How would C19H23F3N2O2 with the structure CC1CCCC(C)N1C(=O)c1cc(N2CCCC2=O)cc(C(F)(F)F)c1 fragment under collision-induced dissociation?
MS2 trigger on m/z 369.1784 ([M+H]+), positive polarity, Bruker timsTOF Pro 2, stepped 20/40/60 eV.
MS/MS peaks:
256.059:100 369.180:96 228.064:37 172.038:4 200.032:4 200.069:4 180.062:3 273.085:2
Collision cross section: 188.7
